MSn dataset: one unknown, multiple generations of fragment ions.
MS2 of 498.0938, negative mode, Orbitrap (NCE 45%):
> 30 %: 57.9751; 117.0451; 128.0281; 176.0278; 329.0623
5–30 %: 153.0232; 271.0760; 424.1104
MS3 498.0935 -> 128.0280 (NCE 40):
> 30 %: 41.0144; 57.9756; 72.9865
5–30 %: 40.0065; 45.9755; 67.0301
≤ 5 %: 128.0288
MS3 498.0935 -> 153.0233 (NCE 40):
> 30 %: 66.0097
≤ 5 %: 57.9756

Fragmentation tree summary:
C22H21ClN7OS2- -(C16H14N6OS2)-> C6H7ClN-
1. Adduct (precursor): [M-H]-
2. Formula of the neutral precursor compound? C22H22ClN7OS2
3. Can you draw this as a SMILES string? CCc1nnc(NC(=O)CSc2nnc(CNc3ccc(C)c(Cl)c3)n2-c2ccccc2)s1
